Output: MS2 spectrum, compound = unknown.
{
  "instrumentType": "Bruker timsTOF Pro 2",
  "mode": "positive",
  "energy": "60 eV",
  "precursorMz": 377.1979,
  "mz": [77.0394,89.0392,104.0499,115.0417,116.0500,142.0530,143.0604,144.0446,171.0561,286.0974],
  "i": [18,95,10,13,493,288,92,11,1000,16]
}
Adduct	[M+H]+
Neutral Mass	376.1899
Precursor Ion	C22H25N4O2+
Fragments	171.0561 C10H7N2O+; 143.0604 C9H7N2+; 142.0530 C9H6N2+; 116.0500 C8H6N+; 89.0392 C7H5+
Formula	C22H24N4O2
Groups	amide, benzene ring, pyrazole
Smiles	CCN(CC)C(=O)Cc1ccc(NC(=O)c2ccn(-c3ccccc3)n2)cc1
